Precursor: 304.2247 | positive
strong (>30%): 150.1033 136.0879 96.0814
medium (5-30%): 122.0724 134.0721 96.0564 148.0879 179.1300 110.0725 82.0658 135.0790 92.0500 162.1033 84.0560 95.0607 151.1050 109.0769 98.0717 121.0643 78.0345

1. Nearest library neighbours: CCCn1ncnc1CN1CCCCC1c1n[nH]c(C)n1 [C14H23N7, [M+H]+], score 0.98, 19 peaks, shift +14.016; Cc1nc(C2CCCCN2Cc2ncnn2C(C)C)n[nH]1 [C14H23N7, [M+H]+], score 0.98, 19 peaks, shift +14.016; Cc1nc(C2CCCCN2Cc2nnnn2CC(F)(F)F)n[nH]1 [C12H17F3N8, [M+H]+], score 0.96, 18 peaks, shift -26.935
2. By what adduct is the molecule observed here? [M+H]+
3. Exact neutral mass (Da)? 303.2171
4. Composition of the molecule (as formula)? C15H25N7
5. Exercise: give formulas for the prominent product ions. 150.1033 C8H12N3+; 136.0879 C7H10N3+; 134.0721 C7H8N3+; 122.0724 C6H8N3+; 96.0814 C6H10N+
6. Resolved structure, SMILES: Cc1nc(C2CCCCN2Cc2ncnn2CC(C)C)n[nH]1
7. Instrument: Bruker timsTOF Pro 2
8. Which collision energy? 60 eV
9. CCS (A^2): 173.5
